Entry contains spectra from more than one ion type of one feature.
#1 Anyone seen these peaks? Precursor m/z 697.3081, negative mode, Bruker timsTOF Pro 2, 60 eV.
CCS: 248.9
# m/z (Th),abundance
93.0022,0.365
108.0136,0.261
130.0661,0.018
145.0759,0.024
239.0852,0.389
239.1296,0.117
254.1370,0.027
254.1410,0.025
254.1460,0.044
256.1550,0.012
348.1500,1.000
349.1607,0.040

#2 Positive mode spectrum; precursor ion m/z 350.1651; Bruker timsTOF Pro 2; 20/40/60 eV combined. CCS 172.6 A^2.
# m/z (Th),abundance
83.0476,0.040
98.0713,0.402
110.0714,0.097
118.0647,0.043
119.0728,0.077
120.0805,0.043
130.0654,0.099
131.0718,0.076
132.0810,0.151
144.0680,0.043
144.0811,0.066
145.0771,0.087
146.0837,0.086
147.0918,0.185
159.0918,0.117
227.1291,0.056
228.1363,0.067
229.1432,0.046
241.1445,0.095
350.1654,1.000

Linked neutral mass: 349.1577 from 697.3081 as [2M-H]-, 349.1578 from 350.1651 as [M+H]+
Question: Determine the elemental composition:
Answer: C16H23N5O2S
Question: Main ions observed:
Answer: from the [M+H]+ precursor, 159.0918 C10H11N2+; 147.0918 C9H11N2+; 132.0810 C9H10N+; 130.0654 C9H8N+; 98.0713 C4H8N3+
Question: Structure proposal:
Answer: CCc1nc(CNc2cccc3c2CCN(S(=O)(=O)CC)C3)n[nH]1
Question: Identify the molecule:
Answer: 2-(ethanesulfonyl)-N-[(5-ethyl-1H-1,2,4-triazol-3-yl)methyl]-1,2,3,4-tetrahydroisoquinolin-5-amine
